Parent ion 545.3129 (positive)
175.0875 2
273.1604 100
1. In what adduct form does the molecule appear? [2M+H]+
2. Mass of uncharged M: 272.1525
3. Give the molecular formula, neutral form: C16H20N2O2
4. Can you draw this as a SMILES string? CCC(C)(C)C(=O)NCc1cc(=O)[nH]c2ccccc12
5. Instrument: Bruker timsTOF Pro 2
6. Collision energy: 40 eV
7. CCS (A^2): 226.4
